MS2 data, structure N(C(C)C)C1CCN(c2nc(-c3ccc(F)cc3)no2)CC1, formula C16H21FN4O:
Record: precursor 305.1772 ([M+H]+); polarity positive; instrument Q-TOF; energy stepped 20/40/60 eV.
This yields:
large [above 30% of base peak]: 305.1777,163.0305,141.1026,135.0357,127.0870,99.0558,95.0296,84.0813. medium [5-30%]: 246.1040,169.1342,124.1125,110.0605,83.0296,82.0655,75.0233. small [below 5%]: 149.0511,137.0515,123.0360,74.0155,67.0549.
